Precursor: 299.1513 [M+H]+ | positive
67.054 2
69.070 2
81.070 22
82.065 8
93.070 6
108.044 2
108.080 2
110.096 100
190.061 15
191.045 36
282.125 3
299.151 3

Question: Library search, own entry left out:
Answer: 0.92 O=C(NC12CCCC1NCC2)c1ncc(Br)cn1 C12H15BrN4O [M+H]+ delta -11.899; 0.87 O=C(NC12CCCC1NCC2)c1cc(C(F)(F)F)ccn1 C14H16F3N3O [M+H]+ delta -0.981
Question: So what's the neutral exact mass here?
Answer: 298.1430
Question: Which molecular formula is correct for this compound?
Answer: C16H18N4O2
Question: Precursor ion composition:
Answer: C16H19N4O2+
Question: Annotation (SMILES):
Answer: O=C(NC12CCCC1NCC2)c1coc(-c2ccccn2)n1
Question: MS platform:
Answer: Orbitrap ID-X
Question: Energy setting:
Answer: 45% (normalized)
